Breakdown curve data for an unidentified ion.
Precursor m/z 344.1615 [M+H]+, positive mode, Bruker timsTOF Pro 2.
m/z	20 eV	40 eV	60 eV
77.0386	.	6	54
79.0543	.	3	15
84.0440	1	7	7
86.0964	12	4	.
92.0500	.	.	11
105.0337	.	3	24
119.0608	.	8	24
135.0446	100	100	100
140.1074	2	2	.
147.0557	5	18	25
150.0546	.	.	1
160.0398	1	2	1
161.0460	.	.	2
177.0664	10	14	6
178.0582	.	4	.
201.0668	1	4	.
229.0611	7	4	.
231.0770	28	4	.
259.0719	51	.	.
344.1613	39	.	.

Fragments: 259.0719 C13H11N2O4+, 231.0770 C12H11N2O3+, 177.0664 C9H9N2O2+, 147.0557 C8H7N2O+, 135.0446 C8H7O2+, 105.0337 C7H5O+, 92.0500 C6H6N+, 86.0964 C5H12N+
Formula: C18H21N3O4
Smiles: CC(C)CN1CC(c2nc(Cc3ccc4c(c3)OCO4)no2)CC1=O
